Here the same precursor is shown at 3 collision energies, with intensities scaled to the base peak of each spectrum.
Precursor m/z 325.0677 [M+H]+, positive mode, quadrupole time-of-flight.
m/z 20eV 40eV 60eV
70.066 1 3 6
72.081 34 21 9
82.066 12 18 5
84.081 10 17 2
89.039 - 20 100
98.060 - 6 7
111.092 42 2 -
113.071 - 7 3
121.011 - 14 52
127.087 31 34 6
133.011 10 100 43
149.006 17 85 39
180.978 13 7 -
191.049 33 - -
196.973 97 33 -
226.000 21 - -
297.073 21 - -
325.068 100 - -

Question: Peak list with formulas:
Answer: 297.073 C13H17N2O2S2+; 226.000 C9H8NO2S2+; 196.973 C8H5O2S2+; 180.978 C8H5OS2+; 133.011 C8H5S+; 127.087 C6H11N2O+; 111.092 C6H11N2+; 84.081 C5H10N+
Question: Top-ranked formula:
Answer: C14H16N2O3S2
Question: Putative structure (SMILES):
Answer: CC1(C)CNC(=O)CN1S(=O)(=O)c1csc2ccccc12
